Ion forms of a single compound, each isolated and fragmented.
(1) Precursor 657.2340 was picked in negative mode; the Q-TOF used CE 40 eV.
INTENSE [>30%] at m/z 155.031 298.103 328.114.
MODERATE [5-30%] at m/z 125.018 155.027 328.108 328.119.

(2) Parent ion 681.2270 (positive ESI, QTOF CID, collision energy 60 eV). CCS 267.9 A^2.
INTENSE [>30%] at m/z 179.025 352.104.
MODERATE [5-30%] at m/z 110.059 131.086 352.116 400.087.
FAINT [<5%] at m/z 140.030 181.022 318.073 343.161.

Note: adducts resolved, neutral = 329.1206 from 657.2340 as [2M-H]-; 329.1189 from 681.2270 as [2M+Na]+.
formula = C17H19N3O2S
fragments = from the [2M-H]- precursor, 298.103 C16H16N3OS-; 125.018 C5H5N2S-
smiles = C1COCc2sc(NC(=O)NC(c3ccccc3)C3CC3)nc21
